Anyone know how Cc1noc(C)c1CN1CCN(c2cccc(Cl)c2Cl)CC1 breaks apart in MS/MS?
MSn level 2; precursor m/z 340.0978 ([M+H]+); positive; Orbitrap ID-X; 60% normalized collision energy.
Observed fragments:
intense (above 30% of base peak): [68.049 [C4H6N+]]
moderate (5-30%): [43.018 / 110.060 [C6H8NO+] / 188.003 [C8H8Cl2N+]]
faint (below 5%): [153.034 / 231.045 [C10H13Cl2N2+]]
